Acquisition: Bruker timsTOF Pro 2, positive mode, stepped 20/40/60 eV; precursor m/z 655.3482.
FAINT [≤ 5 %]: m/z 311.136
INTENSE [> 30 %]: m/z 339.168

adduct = [2M+Na]+
neutral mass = 316.1787
formula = C18H24N2O3
precursor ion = C36H48N4NaO6+
fragments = 339.168 C18H24N2NaO3+
groups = amide, methoxy, benzene ring, pyrrolidine
smiles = COCC1(C(N)=O)CCCN1C(=O)c1cccc(C2CCC2)c1
